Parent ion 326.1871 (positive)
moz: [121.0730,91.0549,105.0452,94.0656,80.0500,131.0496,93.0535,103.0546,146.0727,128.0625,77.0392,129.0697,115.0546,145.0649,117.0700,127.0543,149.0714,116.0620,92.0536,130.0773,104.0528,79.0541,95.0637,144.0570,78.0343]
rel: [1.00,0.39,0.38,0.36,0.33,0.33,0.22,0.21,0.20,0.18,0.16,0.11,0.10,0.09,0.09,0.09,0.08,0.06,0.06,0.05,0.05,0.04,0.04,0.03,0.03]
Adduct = [M+H]+
Neutral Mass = 325.1790
Formula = C19H23N3O2
Diagnostic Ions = 91.0549 = benzyl/tropylium; 77.0392 = phenyl
Smiles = COc1cccc(C2CC2CNC(=O)c2cnn(C)c2C2CC2)c1
Name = rac-5-cyclopropyl-N-{[(1R,2R)-2-(3-methoxyphenyl)cyclopropyl]methyl}-1-methyl-1H-pyrazole-4-carboxamide
Instrument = Bruker timsTOF Pro 2
Collision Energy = 60 eV
Ccs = 183.1
